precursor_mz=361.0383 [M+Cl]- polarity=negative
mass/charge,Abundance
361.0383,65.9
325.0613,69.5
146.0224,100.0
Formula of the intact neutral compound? C15H13F3N2OS
Which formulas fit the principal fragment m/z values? 325.0613 C15H12F3N2OS-, 146.0224 C6H3F3N-
SMILES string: O=C(NCC1(c2ccsc2)CC1)c1ccc(C(F)(F)F)nc1
Which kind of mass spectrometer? Orbitrap ID-X
Which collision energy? stepped or merged NCE 15/20/60
